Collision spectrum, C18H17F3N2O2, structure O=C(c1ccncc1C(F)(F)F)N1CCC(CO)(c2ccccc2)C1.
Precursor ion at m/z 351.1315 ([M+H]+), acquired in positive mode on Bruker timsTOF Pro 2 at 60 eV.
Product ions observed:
79.0423	3
91.0546	36
101.0198	4
115.0545	3
117.0699	3
128.0311	18
128.0625	9
144.0259	2
144.0811	5
145.0886	4
146.0218	3
146.0963	4
147.0293	13
148.0372	100
156.0260	2
167.0419	2
175.0476	2
CCS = 181.9
